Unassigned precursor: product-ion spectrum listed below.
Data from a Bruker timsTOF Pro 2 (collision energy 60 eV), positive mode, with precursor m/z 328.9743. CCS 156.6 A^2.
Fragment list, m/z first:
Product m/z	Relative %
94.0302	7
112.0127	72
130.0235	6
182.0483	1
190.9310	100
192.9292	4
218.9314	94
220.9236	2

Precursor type [M+H]+; M(neutral) = 328.9743 - 1.0073 = 327.9670 Da.
Elemental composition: C12H7BrF2N2O2, +3.4 ppm, RDBE 9.
Diagnostic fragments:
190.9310 C6H2BrF2+, loss of C6H6N2O2
112.0127 C6H2F2+, loss of C6H6BrN2O2
Fragmentation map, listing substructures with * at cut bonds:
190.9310 *c1cc(F)c(F)cc1Br
112.0127 *c1cc(F)c(F)cc1*
The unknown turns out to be 2-bromo-4,5-difluoro-N-(3-hydroxypyridin-2-yl)benzamide; its formula is C12H7BrF2N2O2 and its SMILES is O=C(Nc1ncccc1O)c1cc(F)c(F)cc1Br.
